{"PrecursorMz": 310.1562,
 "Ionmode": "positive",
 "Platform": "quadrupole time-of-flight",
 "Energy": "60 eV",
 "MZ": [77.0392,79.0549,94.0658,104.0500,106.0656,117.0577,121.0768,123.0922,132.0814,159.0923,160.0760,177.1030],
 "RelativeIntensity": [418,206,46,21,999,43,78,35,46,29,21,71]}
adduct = [M+H]+
formula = C18H19N3O2
precursor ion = C18H20N3O2+
smiles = Cc1ccc(CNC(=O)C2CC(=O)N(c3ccccc3)C2)cn1
